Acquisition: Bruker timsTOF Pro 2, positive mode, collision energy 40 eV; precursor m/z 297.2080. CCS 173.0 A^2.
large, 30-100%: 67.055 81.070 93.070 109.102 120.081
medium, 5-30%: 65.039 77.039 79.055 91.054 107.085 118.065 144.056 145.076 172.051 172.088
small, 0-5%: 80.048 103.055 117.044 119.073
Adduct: [M+H]+
Fragments: 120.081 C8H10N+; 118.065 C8H8N+; 109.102 C8H13+; 93.070 C7H9+; 91.054 C7H7+; 81.070 C6H9+; 77.039 C6H5+; 67.055 C5H7+
Formula: C18H24N4
Rdbe: 9
Groups: secondary amine, benzene ring
Smiles: CC12CC1CCCC2NCc1ccc(Cn2cncn2)cc1
